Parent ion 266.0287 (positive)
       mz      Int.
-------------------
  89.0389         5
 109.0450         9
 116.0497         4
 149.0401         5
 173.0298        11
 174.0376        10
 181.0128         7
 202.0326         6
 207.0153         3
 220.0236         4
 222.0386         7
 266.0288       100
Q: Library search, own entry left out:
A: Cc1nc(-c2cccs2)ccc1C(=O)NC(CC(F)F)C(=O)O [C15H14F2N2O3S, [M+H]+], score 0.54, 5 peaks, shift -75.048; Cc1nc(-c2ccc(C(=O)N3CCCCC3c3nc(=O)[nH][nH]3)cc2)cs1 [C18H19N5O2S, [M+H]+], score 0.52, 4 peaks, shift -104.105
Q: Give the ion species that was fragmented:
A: [M+H]+
Q: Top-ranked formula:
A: C12H8FNO3S
Q: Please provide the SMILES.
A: c1(C=Cc2ncc(C(=O)O)s2)ccc(O)c(F)c1
Q: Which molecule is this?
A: 2-[2-(3-fluoro-4-hydroxyphenyl)ethenyl]-1,3-thiazole-5-carboxylic acid
Q: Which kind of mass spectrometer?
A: Bruker timsTOF Pro 2
Q: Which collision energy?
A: 20/40/60 eV combined
Q: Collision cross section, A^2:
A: 159.0
